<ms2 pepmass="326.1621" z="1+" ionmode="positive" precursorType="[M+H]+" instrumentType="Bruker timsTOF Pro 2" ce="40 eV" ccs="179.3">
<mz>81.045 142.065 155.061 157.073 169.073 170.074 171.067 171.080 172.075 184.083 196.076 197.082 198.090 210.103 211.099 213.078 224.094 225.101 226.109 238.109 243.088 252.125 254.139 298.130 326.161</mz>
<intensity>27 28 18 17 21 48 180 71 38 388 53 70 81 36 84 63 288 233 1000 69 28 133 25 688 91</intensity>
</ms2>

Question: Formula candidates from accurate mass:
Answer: C9H21ClFN9O (+2.0 ppm), C17H19N5O2 (+2.9 ppm), C13H24FNO7 (+3.5 ppm), C17H27NOS2 (+4.4 ppm), C14H23ClF3N3 (+4.8 ppm); 30 CHNOPSFCl formulas within 10 ppm
Question: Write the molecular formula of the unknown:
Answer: C17H19N5O2
Question: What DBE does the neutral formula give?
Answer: 11
Question: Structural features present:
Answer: ester, benzene ring, pyrimidine
Question: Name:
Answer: ethyl 2-[methyl({5-phenyl-[1,2,4]triazolo[1,5-a]pyrimidin-7-yl})amino]propanoate
Question: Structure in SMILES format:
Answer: CCOC(=O)C(C)N(C)c1cc(-c2ccccc2)nc2ncnn12
